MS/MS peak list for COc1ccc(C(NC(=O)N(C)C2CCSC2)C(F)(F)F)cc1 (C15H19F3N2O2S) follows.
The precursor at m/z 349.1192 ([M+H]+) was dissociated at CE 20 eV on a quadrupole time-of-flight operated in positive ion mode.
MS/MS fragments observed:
1) 87.0264 <0.47>
2) 89.0220 <0.03>
3) 118.0690 <1.00>
4) 144.0486 <0.15>
5) 166.0328 <0.06>
6) 189.0528 <0.39>
7) 349.1195 <0.05>
